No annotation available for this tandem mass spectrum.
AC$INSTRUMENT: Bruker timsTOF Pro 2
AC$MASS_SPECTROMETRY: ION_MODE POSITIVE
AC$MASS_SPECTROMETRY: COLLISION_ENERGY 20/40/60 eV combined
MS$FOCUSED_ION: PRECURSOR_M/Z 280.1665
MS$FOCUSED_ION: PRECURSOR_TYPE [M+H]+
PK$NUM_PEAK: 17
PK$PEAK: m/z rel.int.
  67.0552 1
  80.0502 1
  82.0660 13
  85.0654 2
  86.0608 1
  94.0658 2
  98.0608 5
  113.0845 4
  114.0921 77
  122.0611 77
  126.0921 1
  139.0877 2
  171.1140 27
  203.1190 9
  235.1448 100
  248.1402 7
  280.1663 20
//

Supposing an [M+H]+ ion, M works out to 280.1665 - 1.0073 = 279.1592 Da.
Filtering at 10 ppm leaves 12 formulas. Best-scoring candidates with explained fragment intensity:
C11H22FN3O4 -0.8 ppm, 40%
C14H21N3O3 +3.3 ppm, 100%
C9H22ClN7O +6.4 ppm, 67%
C8H22N7O2P +7.0 ppm, 77%
Most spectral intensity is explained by C14H21N3O3; it sits at +3.3 ppm with RDBE 6.
Working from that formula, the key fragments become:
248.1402 C13H18N3O2+, loss of methanol (CH4O)
235.1448 C13H19N2O2+, loss of formamide (or NH3 + CO) (CH3NO)
203.1190 C12H15N2O+, loss of C2H7NO2
171.1140 C8H15N2O2+, loss of C6H7NO
122.0611 C7H8NO+, loss of C7H14N2O2
114.0921 C6H12NO+, loss of C8H10N2O2
82.0660 C5H8N+, loss of C9H14N2O3
Fragment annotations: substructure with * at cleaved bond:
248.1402 *CC1(C(N)=O)CCCN1Cc1ncc(C2CC2)o1
235.1448 *C1(COC)CCCN1Cc1ncc(C2CC2)o1
203.1190 *CC1(*)CCCN1Cc1ncc(C2CC2)o1
171.1140 *CN1CCCC1(COC)C(N)=O
Conclusion: 1-[(5-cyclopropyl-1,3-oxazol-2-yl)methyl]-2-(methoxymethyl)pyrrolidine-2-carboxamide, C14H21N3O3, COCC1(C(N)=O)CCCN1Cc1ncc(C2CC2)o1.
